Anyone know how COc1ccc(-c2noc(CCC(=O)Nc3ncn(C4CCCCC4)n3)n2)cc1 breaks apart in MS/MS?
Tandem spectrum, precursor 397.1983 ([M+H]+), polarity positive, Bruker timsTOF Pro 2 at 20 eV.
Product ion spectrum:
m/z: 249.135; Int: 100
m/z: 167.057; Int: 94
m/z: 397.200; Int: 80
m/z: 231.077; Int: 42
m/z: 221.141; Int: 23
m/z: 203.082; Int: 17
m/z: 139.062; Int: 7
m/z: 167.130; Int: 6
m/z: 315.121; Int: 4
